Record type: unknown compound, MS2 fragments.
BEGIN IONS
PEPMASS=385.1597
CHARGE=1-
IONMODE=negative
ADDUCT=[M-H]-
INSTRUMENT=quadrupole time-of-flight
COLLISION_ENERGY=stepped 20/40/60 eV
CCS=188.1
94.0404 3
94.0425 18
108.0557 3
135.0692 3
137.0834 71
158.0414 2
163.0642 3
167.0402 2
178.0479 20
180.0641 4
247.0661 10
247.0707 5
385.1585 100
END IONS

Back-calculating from [M-H]-, 385.1597 + 1.0073 yields a neutral mass of 386.1670 Da.
A 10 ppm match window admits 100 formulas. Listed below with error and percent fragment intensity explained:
C14H26N8OS2 -0.3 ppm, 98%
C19H20F2N6O +0.8 ppm, 98%
C16H21F3N6O2 -2.2 ppm, 98%
C17H25F2N4O2P -3.5 ppm, 98%
C16H27ClN6OS +3.7 ppm, 98%
Coverage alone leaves C19H20F2N6O and C14H26N8OS2 tied. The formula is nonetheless C19H20F2N6O (+0.8 ppm, RDBE 12).
The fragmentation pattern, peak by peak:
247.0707 C13H9F2N2O-, loss of C6H10N4
178.0479 C10H6F2N-, loss of C9H13N5O
137.0834 C6H9N4-, loss of C13H10F2N2O
Cleaved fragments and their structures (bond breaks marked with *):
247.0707 *C(=O)Cc1c(C)nn(-c2ccc(F)cc2F)c1C
137.0834 *NCCNc1ncccn1
The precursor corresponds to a C19H20F2N6O species with structure Cc1nn(-c2ccc(F)cc2F)c(C)c1CC(=O)NCCNc1ncccn1.
